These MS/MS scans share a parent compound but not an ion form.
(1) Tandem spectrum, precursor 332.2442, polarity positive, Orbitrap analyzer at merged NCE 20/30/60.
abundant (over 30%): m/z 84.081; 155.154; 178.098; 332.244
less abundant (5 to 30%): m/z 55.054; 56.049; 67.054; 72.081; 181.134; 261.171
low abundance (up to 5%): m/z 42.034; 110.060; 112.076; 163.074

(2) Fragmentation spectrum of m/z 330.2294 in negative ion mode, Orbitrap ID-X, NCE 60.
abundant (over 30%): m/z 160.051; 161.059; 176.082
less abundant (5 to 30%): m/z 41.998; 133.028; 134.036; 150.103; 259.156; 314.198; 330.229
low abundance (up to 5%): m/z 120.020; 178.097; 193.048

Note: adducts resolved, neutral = 331.2369 from 332.2442 as [M+H]+, 331.2367 from 330.2294 as [M-H]-.
Q: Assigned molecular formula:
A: C18H29N5O
Q: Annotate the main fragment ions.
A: from the [M-H]- precursor, 176.082 C9H10N3O-, 161.059 C8H7N3O-, 160.051 C8H6N3O-, 150.103 C8H12N3-, 41.998 CNO-
Q: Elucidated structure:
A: C1(N2CCCC2)CCCN(C(=O)Nc2cnc(C(C)(C)C)nc2)C1
